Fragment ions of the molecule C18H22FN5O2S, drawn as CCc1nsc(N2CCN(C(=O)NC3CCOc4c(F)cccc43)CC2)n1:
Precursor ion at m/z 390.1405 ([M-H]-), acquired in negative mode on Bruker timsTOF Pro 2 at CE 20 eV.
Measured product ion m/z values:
STRONG, above 30% of base peak: 197.0861 [C8H13N4S-]
MEDIUM, 5-30%: 141.0364,390.1435 [C18H21FN5O2S-]
